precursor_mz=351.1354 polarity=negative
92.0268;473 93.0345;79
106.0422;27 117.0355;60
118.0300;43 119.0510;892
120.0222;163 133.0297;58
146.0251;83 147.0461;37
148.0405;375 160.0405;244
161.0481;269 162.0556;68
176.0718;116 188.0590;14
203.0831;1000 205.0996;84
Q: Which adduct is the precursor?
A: [M-H]-
Q: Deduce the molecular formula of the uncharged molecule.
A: C20H20N2O4
Q: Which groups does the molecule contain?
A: amide, phenol, benzene ring, piperazine
Q: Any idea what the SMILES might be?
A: O=C(c1ccc(O)cc1)N1CCN(C(=O)C2COc3ccccc32)CC1
Q: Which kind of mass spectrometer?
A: Bruker timsTOF Pro 2
Q: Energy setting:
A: 60 eV
Q: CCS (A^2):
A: 194.3
